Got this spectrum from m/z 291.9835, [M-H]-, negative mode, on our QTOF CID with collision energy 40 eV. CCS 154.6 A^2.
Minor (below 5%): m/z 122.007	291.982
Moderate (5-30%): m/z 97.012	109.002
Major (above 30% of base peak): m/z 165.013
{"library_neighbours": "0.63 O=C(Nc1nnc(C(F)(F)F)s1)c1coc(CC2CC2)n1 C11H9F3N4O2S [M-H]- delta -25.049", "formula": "C9H6F3N3OS2", "fragments": "122.007 C6H4NS-, 97.012 C5H5S-", "smiles": "Cc1ccc(C(=O)Nc2nnc(C(F)(F)F)s2)s1"}
